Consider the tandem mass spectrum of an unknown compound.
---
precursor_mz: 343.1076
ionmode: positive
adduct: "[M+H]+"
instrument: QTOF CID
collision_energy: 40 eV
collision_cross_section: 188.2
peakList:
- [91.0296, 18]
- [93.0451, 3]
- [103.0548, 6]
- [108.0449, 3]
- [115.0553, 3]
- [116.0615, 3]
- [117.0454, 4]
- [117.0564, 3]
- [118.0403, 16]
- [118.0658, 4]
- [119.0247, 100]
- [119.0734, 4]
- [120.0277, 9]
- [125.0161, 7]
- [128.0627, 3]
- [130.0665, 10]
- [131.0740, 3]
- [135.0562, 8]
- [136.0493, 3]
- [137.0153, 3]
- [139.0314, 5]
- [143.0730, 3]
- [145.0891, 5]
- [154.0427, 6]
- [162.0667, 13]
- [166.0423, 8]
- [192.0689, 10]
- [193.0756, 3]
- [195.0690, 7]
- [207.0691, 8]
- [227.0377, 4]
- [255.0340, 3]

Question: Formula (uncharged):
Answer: C16H15ClN6O
Question: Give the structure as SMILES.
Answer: O=C(c1ccc2nnnn2c1)N1CCNC(c2ccc(Cl)cc2)C1
